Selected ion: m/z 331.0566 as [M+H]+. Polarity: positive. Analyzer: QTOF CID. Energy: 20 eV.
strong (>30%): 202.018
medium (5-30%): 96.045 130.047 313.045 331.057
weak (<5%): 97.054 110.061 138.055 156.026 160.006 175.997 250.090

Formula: C13H12F2N2O4S
Groups: amide, benzene ring, aryl fluoride
Smiles: Cc1cc(CS(=O)(=O)CC(=O)Nc2ccc(F)cc2F)on1
Name: N-(2,4-difluorophenyl)-2-[(3-methyl-1,2-oxazol-5-yl)methanesulfonyl]acetamide
